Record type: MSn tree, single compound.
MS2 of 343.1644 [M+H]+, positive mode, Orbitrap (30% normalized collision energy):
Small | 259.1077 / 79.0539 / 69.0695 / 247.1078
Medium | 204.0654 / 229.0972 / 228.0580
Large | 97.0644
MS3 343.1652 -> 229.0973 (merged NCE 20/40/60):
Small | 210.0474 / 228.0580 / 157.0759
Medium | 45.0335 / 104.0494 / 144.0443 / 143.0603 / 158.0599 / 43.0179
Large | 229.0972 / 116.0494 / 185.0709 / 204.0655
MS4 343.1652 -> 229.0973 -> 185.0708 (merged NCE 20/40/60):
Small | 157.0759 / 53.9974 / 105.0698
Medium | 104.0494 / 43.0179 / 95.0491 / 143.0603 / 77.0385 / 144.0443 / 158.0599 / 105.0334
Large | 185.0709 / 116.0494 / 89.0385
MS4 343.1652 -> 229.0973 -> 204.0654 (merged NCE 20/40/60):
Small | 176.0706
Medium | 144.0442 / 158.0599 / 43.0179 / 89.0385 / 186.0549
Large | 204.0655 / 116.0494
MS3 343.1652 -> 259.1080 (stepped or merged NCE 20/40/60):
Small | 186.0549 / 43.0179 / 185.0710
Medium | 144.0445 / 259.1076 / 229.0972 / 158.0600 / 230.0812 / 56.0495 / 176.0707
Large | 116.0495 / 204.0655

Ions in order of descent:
C19H23N2O4+ -(C6H10O2)-> C13H13N2O2+ -(C2H4O)-> C11H9N2O+
C19H23N2O4+ -(C5H8O)-> C14H15N2O3+
{"formula": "C19H22N2O4", "smiles": "Cc1oc(-c2ccccc2)nc1C(=O)N1CCOC2(CCCOC2)C1"}
